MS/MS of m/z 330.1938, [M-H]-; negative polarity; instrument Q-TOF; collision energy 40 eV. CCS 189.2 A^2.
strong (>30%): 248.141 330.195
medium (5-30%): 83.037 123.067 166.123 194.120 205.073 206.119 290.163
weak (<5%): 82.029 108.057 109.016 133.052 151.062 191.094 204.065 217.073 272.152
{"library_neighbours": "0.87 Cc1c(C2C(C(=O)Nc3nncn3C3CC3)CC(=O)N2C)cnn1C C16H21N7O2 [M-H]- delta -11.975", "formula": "C17H25N5O2", "fragments": "290.163 C14H20N5O2-; 206.119 C12H16NO2-; 205.073 C9H9N4O2-; 194.120 C11H16NO2-; 166.123 C10H16NO-; 123.067 C5H7N4-; 109.016 C3HN4O-; 83.037 C2H3N4-", "smiles": "CC1CCC(N2CC(C(=O)Nc3nncn3C3CC3)CC2=O)CC1"}
